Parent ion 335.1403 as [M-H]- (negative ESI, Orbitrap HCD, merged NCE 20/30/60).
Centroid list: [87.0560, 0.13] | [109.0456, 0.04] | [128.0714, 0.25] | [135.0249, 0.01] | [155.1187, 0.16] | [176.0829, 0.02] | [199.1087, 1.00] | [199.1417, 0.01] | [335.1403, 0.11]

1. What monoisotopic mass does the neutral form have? 336.1485
2. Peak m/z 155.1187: C8H15N2O-
3. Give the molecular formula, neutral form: C17H21FN2O4
4. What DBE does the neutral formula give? 8
5. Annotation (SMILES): CN(CC(=O)N1CCCC(C(=O)O)C1)C(=O)Cc1ccccc1F
